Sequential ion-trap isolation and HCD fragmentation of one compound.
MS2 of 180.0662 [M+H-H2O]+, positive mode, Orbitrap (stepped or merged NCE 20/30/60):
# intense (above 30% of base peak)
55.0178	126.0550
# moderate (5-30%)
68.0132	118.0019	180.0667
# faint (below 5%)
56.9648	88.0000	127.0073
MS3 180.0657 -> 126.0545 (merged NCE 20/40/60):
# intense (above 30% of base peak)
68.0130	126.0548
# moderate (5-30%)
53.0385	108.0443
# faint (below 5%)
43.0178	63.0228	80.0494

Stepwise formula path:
C9H10NO3+ -(C3H2O)-> C6H8NO2+
{"formula": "C9H11NO4", "class": "Organoheterocyclic compounds / Pyridines and derivatives", "smiles": "C(Cn1c(C)cc(O)cc1=O)C(=O)O"}
